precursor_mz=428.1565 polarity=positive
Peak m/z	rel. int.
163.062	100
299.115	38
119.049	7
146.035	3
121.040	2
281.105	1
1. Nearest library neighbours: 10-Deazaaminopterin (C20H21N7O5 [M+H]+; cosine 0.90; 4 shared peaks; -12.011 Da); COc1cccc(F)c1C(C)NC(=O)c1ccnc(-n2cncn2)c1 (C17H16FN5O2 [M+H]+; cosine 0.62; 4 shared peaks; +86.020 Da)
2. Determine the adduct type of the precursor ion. [M+H]+
3. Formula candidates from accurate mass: C20H21N5O6 (+0.1 ppm), C19H27FN3O3PS (-0.6 ppm), C13H18F5N9O2 (-2.7 ppm), C18H26N3O7P (-3.8 ppm), C15H22ClF4N7O (-4.3 ppm); 87 CHNOPSFCl formulas within 5 ppm
4. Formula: C20H21N5O6
5. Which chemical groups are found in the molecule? carboxylic acid, amide, benzene ring, pyrimidine
6. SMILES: Nc1nc(=O)c2c(CCc3ccc(C(=O)NC(CCC(=O)O)C(=O)O)cc3)c[nH]c2[nH]1
7. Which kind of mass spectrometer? Orbitrap ID-X
8. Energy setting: merged NCE 20/30/60
